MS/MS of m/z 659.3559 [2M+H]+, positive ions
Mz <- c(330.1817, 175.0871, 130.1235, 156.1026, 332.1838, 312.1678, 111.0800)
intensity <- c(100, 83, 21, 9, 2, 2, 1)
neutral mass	329.1739
formula	C18H23N3O3
groups	urea, benzene ring, pyridine
smiles	O=C(NCCC1CCCCO1)NCc1cc(=O)[nH]c2ccccc12
name	3-[2-(oxan-2-yl)ethyl]-1-[(2-oxo-1,2-dihydroquinolin-4-yl)methyl]urea
instrument	Bruker timsTOF Pro 2
collision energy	40 eV
ccs	252.2
